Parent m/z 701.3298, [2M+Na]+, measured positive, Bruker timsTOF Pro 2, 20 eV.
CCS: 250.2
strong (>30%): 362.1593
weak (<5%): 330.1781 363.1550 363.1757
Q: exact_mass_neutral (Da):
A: 339.1695
Q: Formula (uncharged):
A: C18H21N5O2
